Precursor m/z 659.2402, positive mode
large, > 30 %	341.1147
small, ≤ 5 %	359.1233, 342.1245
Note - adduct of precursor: [2M+Na]+. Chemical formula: C16H19ClN4O. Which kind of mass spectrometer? Bruker timsTOF Pro 2. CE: 40 eV. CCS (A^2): 274.4.
